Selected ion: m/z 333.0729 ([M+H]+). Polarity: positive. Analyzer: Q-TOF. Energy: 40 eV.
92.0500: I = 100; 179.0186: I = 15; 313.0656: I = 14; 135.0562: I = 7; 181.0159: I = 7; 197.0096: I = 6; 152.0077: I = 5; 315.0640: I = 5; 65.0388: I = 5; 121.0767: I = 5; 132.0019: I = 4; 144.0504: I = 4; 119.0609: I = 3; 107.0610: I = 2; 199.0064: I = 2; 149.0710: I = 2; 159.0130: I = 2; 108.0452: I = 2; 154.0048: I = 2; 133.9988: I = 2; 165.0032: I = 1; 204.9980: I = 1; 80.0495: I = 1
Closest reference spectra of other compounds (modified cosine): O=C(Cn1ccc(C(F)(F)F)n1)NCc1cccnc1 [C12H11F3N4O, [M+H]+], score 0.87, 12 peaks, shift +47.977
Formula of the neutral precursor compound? C13H12ClF3N4O
Anyone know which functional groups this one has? amide; pyridine; pyrazole; trifluoromethyl; aryl chloride
Structure, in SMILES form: Cc1c(Cl)c(C(F)(F)F)nn1CC(=O)NCc1cccnc1
Library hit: 2-[4-chloro-5-methyl-3-(trifluoromethyl)-1H-pyrazol-1-yl]-N-[(pyridin-3-yl)methyl]acetamide
